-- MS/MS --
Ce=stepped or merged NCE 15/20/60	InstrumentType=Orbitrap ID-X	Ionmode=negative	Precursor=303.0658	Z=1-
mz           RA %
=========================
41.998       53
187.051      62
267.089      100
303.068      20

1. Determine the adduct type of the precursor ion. [M+Cl]-
2. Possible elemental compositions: C14H12N4O2 (+1.4 ppm), C10H17FO7 (+2.1 ppm), C8H18Cl2N6 (-2.2 ppm), C11H16ClF3N2 (+3.7 ppm), C12H17N2O3P (-4.8 ppm); 11 CHNOPSFCl formulas within 5 ppm
3. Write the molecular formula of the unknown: C14H12N4O2
4. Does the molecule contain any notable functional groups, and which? amide; benzene ring; imidazole
5. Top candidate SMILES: O=C(NCc1cnc[nH]1)c1cc(-c2ccccc2)no1
